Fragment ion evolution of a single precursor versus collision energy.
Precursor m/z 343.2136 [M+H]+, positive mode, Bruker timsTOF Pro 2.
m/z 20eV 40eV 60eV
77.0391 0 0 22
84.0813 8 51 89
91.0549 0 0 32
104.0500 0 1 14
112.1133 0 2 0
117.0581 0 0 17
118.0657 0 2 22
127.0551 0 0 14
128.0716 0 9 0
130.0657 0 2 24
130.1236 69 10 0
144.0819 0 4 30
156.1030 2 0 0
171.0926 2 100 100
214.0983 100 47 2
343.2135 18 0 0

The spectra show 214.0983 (C12H12N3O+) as the strongest signal at low energy, with 171.0926 (C11H11N2+) taking its place at high energy.
1. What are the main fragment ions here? 214.0983 C12H12N3O+; 171.0926 C11H11N2+; 130.1236 C7H16NO+; 118.0657 C8H8N+; 104.0500 C7H6N+; 84.0813 C5H10N+; 77.0391 C6H5+
2. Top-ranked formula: C19H26N4O2
3. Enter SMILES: c1cccc(-n2ccc(CCNC(=O)N3CCCC(OCC)C3)n2)c1
